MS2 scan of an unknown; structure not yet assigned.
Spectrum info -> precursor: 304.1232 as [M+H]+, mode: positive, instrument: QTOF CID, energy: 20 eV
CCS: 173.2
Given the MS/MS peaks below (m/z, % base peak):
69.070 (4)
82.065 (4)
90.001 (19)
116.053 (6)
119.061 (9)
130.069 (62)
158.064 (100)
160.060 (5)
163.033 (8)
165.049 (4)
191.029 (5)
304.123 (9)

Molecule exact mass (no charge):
303.1154
Which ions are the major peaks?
158.064 C7H12NOS+; 130.069 C6H12NS+; 116.053 C5H10NS+; 90.001 C2H4NOS+; 69.070 C5H9+
Fragment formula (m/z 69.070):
C5H9+
Best-fit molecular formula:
C14H17N5OS
From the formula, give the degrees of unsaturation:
9
Proposed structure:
O=C(CSc1nnnn1-c1ccccc1)NC1CCCC1
